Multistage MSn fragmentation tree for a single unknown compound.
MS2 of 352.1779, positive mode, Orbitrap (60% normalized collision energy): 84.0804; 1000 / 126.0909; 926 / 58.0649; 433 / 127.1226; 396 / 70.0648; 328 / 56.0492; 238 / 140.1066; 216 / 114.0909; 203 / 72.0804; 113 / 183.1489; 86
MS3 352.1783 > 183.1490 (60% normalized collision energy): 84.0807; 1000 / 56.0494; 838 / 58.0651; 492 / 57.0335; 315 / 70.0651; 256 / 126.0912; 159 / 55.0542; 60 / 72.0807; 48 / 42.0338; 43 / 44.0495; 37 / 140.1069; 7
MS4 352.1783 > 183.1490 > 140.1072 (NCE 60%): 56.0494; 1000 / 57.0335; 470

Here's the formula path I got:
C18H27ClN3O2+ -(C8H8ClNO)-> C10H19N2O+ -(C2H5N)-> C8H14NO+
Question: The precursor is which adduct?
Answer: [M+H]+
Question: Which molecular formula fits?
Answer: C18H26ClN3O2
Question: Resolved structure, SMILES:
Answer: Cc1c(Cl)cccc1NC(=O)C(C)N1CCCN(C(=O)CC)CC1
